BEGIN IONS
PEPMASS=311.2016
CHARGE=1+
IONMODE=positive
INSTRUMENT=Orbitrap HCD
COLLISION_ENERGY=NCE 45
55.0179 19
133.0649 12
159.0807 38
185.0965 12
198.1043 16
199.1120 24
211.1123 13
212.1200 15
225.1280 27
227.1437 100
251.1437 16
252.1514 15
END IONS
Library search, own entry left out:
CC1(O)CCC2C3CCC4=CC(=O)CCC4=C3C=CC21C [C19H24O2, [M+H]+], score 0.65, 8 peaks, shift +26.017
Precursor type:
[M+H]+
MONOISOTOPIC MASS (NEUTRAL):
310.1933
Top-ranked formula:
C21H26O2
Can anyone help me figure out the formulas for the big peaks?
252.1514 C18H20O+, 251.1437 C18H19O+, 227.1437 C16H19O+, 225.1280 C16H17O+, 199.1120 C14H15O+, 198.1043 C14H14O+, 159.0807 C11H11O+, 55.0179 C3H3O+
Proposed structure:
C=CCC1(O)CCC2C3CCC4=CC(=O)CCC4=C3C=CC21C
Proposed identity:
Altrenogest
